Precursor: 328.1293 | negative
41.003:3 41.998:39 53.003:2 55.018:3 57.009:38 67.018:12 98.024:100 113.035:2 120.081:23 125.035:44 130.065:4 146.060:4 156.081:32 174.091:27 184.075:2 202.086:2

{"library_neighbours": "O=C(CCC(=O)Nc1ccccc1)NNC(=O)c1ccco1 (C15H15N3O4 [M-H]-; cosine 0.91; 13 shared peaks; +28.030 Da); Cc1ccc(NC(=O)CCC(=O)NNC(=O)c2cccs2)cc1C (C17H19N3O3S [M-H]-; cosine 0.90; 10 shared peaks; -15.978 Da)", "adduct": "[M-H]-", "neutral_mass": "329.1376", "formula": "C17H19N3O4", "fragments": "125.035 C5H5N2O2-; 98.024 C4H4NO2-; 41.998 CNO-", "groups": "amide; benzene ring; furan", "smiles": "Cc1ccc(NC(=O)CCC(=O)NNC(=O)c2ccco2)c(C)c1", "instrument": "Orbitrap ID-X", "collision_energy": "60% (normalized)"}
